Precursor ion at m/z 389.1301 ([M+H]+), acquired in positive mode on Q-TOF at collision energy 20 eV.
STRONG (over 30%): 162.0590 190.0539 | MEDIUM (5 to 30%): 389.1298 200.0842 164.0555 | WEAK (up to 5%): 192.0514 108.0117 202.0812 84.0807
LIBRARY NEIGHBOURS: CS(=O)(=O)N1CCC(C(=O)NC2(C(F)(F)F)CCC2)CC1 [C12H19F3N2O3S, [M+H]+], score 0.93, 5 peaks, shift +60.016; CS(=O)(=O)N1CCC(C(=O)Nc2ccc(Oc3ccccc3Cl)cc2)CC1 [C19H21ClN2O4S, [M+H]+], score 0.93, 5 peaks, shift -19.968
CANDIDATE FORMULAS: C17H22ClF5O2 (-0.1 ppm), C17H25ClN2O4S (+1.2 ppm), C13H23F6O4P (-2.6 ppm), C28H17FO (-9.1 ppm); 151 CHNOPSFCl formulas within 10 ppm
FORMULA: C17H25ClN2O4S
FRAGMENTS: 200.0842 C10H15ClNO+; 190.0539 C7H12NO3S+; 162.0590 C6H12NO2S+
SMILES: CC(C)COc1ccc(NC(=O)C2CCN(S(C)(=O)=O)CC2)cc1Cl
